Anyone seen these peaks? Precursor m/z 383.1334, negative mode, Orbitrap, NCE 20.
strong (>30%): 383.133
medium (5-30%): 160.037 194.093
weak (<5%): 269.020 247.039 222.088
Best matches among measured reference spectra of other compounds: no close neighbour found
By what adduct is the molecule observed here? [M-H]-
Elemental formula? C17H19F3N4O3
Calculated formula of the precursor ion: C17H18F3N4O3-
List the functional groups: amide; imide; tertiary amine; urea; benzene ring; piperidine; trifluoromethyl
Which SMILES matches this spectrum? CN1C(=O)NC2(CCN(CC(=O)Nc3ccccc3C(F)(F)F)CC2)C1=O
